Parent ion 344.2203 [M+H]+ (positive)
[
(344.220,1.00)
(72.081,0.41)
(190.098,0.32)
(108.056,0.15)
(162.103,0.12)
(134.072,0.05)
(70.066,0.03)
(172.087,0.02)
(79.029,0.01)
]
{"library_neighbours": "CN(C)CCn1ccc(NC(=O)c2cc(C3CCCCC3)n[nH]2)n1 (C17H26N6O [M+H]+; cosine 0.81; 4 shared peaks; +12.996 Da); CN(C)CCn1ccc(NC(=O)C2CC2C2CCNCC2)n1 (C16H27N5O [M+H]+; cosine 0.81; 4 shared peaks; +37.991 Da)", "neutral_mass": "343.2121", "formula": "C17H25N7O", "fragments": "190.098 C10H12N3O+; 162.103 C9H12N3+; 134.072 C7H8N3+; 108.056 C5H6N3+; 72.081 C4H10N+", "smiles": "CN(C)CCn1ccc(NC(=O)C2CCN(c3cnccn3)CC2)n1", "instrument": "Bruker timsTOF Pro 2", "collision_energy": "stepped 20/40/60 eV", "ccs": "182.8"}
